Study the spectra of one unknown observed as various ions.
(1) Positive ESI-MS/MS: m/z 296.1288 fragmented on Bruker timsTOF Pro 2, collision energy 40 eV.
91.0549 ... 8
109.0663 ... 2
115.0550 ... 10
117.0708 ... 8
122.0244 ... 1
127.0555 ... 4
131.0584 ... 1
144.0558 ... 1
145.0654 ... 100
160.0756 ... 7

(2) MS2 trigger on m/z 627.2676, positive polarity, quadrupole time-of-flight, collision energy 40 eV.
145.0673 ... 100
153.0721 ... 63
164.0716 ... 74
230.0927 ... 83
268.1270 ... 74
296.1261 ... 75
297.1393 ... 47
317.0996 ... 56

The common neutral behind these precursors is 313.1321 from 296.1288 as [M+H-H2O]+, 313.1302 from 627.2676 as [2M+H]+.
Q: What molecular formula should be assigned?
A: C18H19NO4
Q: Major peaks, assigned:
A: from the [M+H-H2O]+ precursor, 160.0756 C10H10NO+, 145.0654 C10H9O+, 117.0708 C9H9+, 115.0550 C9H7+, 91.0549 C7H7+
Q: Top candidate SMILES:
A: c1ccc2c(C)c(CNC(=O)C3CC4(C3)CC4C(=O)O)oc2c1
